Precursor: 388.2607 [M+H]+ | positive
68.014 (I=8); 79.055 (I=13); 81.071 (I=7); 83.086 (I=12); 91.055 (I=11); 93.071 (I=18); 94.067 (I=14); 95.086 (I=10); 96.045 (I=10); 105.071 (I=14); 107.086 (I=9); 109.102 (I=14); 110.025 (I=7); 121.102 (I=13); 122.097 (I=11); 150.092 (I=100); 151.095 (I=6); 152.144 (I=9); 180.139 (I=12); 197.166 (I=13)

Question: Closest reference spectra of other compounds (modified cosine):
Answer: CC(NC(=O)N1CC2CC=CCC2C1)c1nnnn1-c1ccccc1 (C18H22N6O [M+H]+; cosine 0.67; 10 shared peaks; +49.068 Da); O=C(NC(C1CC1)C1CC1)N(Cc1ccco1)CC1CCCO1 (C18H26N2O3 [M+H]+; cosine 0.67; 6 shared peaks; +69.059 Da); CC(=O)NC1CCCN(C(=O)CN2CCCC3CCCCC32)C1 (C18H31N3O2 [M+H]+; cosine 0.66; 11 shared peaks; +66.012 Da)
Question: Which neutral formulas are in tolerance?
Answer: C22H33N3O3 (+3.2 ppm), C19H34F5NO (-6.8 ppm), C15H30FN9O2 (+7.2 ppm), C14H32F3N7O2 (-9.1 ppm); 29 CHNOPSFCl formulas within 10 ppm
Question: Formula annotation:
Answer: C22H33N3O3
Question: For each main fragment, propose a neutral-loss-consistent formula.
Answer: 150.092 C9H12NO+; 105.071 C8H9+; 93.071 C7H9+
Question: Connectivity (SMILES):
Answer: Cc1onc(C2CCCCC2)c1C(=O)N1CCC2CC(CC(N)=O)CCC2C1
Question: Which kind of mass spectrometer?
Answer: Bruker timsTOF Pro 2
Question: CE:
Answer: 60 eV
Question: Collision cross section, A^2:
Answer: 199.9
